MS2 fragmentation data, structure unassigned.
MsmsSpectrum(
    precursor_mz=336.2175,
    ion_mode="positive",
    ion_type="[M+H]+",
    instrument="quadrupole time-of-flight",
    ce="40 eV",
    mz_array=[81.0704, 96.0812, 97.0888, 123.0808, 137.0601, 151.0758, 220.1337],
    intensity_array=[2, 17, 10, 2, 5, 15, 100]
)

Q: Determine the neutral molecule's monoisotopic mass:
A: 335.2097
Q: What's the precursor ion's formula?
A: C19H30NO4+
Q: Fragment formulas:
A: 220.1337 C13H18NO2+; 151.0758 C9H11O2+; 137.0601 C8H9O2+; 97.0888 C6H11N+; 96.0812 C6H10N+
Q: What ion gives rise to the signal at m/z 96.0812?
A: C6H10N+
Q: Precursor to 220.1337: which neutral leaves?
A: C6H12O2
Q: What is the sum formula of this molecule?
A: C19H29NO4
Q: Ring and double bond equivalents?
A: 6
Q: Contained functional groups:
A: alcohol; methoxy; tertiary amine; benzene ring; pyrrolidine
Q: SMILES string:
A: COc1cccc(OCCN2CCCC2C2COCCC2(C)O)c1
